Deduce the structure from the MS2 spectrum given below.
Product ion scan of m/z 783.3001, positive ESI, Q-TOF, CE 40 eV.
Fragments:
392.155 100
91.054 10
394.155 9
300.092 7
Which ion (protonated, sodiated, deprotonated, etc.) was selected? [2M+H]+
Neutral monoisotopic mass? 391.1467
Ion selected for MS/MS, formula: C42H43N10O2S2+
What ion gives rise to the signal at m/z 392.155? C21H22N5OS+
Which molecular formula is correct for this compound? C21H21N5OS
rdbe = 14
Which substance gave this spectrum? 3-({[4-benzyl-5-(morpholin-4-yl)-4H-1,2,4-triazol-3-yl]sulfanyl}methyl)benzonitrile
Any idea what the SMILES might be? N#Cc1cccc(CSc2nnc(N3CCOCC3)n2Cc2ccccc2)c1
